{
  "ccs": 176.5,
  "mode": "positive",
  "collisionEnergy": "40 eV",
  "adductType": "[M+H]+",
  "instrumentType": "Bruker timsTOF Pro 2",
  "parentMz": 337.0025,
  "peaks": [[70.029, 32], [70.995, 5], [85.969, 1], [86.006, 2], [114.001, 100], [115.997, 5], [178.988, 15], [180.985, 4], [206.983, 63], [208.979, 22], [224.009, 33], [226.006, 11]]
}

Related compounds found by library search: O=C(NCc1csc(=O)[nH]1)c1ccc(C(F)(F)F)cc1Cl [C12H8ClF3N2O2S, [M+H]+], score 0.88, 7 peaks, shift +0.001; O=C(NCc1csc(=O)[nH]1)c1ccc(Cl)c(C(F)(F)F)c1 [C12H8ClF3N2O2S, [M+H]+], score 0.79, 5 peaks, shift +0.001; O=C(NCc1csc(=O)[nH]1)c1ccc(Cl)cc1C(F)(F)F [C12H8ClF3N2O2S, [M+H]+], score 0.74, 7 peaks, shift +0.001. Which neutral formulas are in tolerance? C12H8ClF3N2O2S (+1.5 ppm), C15H7ClF2N2OS (+4.9 ppm), C18H3F3N2S (-5.0 ppm), C13H7ClFN4O2P (-8.0 ppm); 113 CHNOPSFCl formulas within 10 ppm. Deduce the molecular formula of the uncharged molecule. C12H8ClF3N2O2S. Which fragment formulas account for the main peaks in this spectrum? 224.009 C8H6ClF3NO+; 114.001 C4H4NOS+. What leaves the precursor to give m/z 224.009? C4H3NOS. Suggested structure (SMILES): O=C(NCc1csc(=O)[nH]1)c1cc(Cl)cc(C(F)(F)F)c1.
